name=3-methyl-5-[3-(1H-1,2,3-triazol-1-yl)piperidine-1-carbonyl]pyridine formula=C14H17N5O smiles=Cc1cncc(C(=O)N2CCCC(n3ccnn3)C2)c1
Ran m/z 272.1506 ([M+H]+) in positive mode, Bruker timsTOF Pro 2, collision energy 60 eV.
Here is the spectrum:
# Big peaks, >30%
92.050 [C6H6N+]
# Mid-size peaks, 5-30%
120.045 [C7H6NO+] 65.039 [C5H5+]
# Small peaks, <5%
149.072 [C8H9N2O+] 122.061 [C7H8NO+] 107.073 106.066 94.065 [C6H8N+]
Collision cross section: 162.2
